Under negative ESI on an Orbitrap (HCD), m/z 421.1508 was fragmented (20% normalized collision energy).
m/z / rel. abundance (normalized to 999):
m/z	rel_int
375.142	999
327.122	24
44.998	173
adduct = [M+HCOO]-
candidate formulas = C20H24O7 (+1.0 ppm), C13H21F5N4O3 (-2.1 ppm), C12H27F2N4O3PS (+4.4 ppm), C17H16N10O (+4.6 ppm); 51 CHNOPSFCl formulas within 5 ppm
formula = C20H24O7
rdbe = 9
class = 9,9p-dihydroxyaryltetralin lignans
np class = Shikimates and Phenylpropanoids > Lignans > Arylnaphthalene and aryltetralin lignans
name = Cycloolivil
smiles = OC1(CO)Cc2cc(OC)c(O)cc2C(c2ccc(O)c(OC)c2)C1CO
reported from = Cerbera manghas, Olea capensis, among others
